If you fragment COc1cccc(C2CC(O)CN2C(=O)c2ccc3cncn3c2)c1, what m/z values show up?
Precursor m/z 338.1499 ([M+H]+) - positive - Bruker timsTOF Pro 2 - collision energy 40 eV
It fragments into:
Dominant (> 30 %): [92.0498,119.0611 [C7H7N2+],120.0460,147.0563 [C8H7N2O+],174.0921 [C11H12NO+],192.1029 [C11H14NO2+],204.0775 [C10H10N3O2+],338.1506 [C19H20N3O3+]]
CCS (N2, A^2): 179.3
